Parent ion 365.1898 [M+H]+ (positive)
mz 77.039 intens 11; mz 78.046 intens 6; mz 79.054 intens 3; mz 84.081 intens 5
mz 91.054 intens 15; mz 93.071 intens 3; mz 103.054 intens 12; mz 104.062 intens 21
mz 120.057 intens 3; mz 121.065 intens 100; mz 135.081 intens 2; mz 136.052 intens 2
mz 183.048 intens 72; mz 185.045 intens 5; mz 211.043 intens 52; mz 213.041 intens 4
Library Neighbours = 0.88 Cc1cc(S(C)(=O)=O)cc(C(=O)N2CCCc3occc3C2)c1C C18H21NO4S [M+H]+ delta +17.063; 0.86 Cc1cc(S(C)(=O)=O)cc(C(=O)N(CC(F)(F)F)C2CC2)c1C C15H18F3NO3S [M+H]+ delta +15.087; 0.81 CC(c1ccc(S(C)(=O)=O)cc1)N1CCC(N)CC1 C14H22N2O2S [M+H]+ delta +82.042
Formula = C19H28N2O3S
Groups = amide; sulfone; secondary amine; benzene ring; piperidine; pyrrolidine
Smiles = Cc1cc(S(C)(=O)=O)cc(C(=O)N2CCCCC2C2CCNC2)c1C
Instrument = Bruker timsTOF Pro 2
Collision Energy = 60 eV
Ccs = 194.2
